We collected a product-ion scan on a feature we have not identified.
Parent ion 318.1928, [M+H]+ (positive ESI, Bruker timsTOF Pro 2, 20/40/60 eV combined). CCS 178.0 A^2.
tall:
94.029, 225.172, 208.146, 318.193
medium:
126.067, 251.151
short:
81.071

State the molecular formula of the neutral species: C16H23N5O2
Assigned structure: Cn1nc(CC2CCCCC2NC(=O)c2cc[nH]c2)n(C)c1=O
